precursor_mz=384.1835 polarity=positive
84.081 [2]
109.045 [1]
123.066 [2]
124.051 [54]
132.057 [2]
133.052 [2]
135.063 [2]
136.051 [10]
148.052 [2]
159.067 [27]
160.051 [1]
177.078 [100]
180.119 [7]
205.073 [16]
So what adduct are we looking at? [M+H]+. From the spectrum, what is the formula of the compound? C20H22FN5O2. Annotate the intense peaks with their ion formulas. 205.073 C9H9N4O2+, 180.119 C11H15FN+. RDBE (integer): 12. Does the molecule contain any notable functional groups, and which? amide, benzene ring, piperidine, pyrazole, pyrimidine, aryl fluoride. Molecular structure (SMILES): Cn1ncc2c(=O)[nH]c(CCC(=O)N3CCC(c4ccc(F)cc4)CC3)nc21. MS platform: Bruker timsTOF Pro 2. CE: 60 eV. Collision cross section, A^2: 198.4.
